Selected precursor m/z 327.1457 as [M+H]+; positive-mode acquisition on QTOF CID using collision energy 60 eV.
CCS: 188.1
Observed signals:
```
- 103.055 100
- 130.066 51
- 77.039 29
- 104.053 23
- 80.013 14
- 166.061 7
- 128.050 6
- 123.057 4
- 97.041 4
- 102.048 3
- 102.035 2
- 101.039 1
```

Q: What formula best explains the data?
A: C17H18N4O3
Q: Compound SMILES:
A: COCCn1nc(C(=O)NC(C)c2ccc(C#N)cc2)ccc1=O
